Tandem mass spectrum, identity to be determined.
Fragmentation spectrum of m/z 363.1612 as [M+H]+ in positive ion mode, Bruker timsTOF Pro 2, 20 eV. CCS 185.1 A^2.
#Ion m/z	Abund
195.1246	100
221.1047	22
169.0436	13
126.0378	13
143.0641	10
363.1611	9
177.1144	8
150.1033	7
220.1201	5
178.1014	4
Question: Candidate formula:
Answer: C16H22N6O2S
Question: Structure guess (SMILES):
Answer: Cc1csc(C(C)NC(=O)NC2CCCN(c3ccn(C)n3)C2=O)n1
